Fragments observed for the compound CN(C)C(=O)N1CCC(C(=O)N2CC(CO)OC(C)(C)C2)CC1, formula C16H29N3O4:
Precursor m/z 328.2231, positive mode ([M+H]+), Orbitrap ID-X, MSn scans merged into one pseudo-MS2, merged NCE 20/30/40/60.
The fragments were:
55.0542 [11%] <C4H7+> / 56.0495 [11%] <C3H6N+> / 67.0541 [44%] <C5H7+> / 72.0443 [19%] <C3H6NO+> / 73.0646 [6%] <C4H9O+> / 82.0651 [4%] <C5H8N+> / 84.0807 [31%] <C5H10N+> / 94.0651 [4%] <C6H8N+> / 110.0600 [11%] <C6H8NO+> / 110.0964 [12%] <C7H12N+> / 112.0756 [17%] <C6H10NO+> / 128.1069 [21%] <C7H14NO+> / 146.1175 [8%] <C7H16NO2+> / 183.1130 [7%] <C9H15N2O2+> / 221.1650 [4%] <C13H21N2O+> / 239.1755 [53%] <C13H23N2O2+> / 240.1596 [9%] <C13H22NO3+> / 265.1549 [4%] <C14H21N2O3+> / 283.1655 [100%] <C14H23N2O4+> / 328.2232 [50%] <C16H30N3O4+>.
